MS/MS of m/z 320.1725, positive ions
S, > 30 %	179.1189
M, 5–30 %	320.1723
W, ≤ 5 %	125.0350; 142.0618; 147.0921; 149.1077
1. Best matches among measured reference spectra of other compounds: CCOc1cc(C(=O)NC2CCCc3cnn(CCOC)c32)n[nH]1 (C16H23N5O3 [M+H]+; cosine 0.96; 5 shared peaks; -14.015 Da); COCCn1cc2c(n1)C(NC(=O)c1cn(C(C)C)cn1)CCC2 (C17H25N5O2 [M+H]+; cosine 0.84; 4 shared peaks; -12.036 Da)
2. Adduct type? [M+H]+
3. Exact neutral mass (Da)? 319.1644
4. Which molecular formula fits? C15H21N5O3
5. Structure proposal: COCCn1ncc2c1C(NC(=O)c1cn(C)c(=O)[nH]1)CCC2
6. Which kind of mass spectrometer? Bruker timsTOF Pro 2
7. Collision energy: 20 eV
8. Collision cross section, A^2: 181.8
